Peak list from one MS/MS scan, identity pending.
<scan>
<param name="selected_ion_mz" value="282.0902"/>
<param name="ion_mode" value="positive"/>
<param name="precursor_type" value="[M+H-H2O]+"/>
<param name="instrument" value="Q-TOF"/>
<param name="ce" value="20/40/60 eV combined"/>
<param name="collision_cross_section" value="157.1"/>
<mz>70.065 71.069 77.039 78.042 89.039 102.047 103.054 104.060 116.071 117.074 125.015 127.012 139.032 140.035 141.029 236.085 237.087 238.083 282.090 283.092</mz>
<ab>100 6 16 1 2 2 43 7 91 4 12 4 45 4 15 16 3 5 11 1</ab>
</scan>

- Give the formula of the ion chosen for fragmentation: C12H16N3O3S+
- Peak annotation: 116.071 C5H10NO2+, 77.039 C6H5+, 70.065 C4H8N+
- Give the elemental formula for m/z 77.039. C6H5+
- Loss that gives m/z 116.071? C7H6N2OS
- Diagnostic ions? 77.039 = phenyl
- Chemical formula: C12H17N3O4S
- Putative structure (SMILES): CNS(=O)(=O)c1ccc(C(=O)NCCCC(N)=O)cc1
